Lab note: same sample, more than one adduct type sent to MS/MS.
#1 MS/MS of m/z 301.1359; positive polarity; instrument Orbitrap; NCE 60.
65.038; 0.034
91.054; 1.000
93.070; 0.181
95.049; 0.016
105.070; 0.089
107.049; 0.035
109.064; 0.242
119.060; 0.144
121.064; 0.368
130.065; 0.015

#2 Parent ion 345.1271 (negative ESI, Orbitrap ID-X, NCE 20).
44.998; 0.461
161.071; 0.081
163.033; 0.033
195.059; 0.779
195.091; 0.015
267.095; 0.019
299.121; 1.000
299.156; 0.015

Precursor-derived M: 300.1286 from 301.1359 as [M+H]+; 300.1289 from 345.1271 as [M+HCOO]-.
formula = C17H20N2OS
fragments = from the [M+HCOO]- precursor, 299.121 C17H19N2OS-, 195.059 C9H11N2OS-, 163.033 C8H7N2S-
smiles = COc1ccccc1CNC(=S)NCCc1ccccc1
